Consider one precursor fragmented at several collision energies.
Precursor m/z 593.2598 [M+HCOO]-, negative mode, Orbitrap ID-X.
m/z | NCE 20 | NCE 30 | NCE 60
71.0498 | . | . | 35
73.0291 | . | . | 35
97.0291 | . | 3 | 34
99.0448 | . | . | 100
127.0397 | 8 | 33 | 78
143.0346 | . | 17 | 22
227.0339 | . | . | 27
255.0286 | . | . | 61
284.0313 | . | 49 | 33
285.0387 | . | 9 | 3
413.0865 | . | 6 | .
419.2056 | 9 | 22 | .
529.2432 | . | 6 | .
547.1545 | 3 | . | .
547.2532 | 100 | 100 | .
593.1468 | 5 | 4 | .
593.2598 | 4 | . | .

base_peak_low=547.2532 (C29H39O10-); base_peak_high=99.0448 (C5H7O2-)
{"formula": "C29H40O10", "smiles": "CC1CC(O)C2(O)OC3CC4(C=O)C(CCC5C4CCC4(C)C(O)(C6=CC(=O)OC6)CCC54O)CC3OC2O1"}
